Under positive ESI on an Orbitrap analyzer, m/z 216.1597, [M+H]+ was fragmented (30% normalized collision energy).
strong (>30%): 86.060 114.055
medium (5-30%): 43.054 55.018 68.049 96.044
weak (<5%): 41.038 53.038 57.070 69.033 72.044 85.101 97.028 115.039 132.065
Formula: C11H21NO3
Smiles: CCCCCCOC(=O)CCC(=O)CN
Name: Hexaminolevulinate
